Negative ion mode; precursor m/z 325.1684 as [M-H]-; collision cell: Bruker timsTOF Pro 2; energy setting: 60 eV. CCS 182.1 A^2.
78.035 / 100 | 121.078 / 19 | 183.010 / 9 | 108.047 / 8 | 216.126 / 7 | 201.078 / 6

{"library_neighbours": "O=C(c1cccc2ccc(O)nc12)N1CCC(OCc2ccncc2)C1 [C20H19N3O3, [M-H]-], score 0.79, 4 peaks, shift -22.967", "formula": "C18H22N4O2", "smiles": "O=C(c1[nH]nc2c1CCCC2)N1CCC(OCc2ccncc2)C1"}
